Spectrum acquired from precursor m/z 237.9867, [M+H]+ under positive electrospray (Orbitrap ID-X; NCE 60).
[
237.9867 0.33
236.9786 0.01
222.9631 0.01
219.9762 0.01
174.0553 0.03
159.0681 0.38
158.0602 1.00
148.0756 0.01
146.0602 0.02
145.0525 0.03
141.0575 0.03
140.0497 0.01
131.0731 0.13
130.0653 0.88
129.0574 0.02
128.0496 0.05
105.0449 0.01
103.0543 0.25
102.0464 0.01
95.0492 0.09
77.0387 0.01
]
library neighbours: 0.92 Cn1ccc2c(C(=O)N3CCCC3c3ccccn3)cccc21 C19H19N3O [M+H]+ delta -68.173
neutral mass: 236.9789
formula: C10H8BrNO
class: Quinolines and derivatives / Haloquinolines
smiles: c1cnc2c(O)c(Br)cc(C)c2c1
name: Tilbroquinol
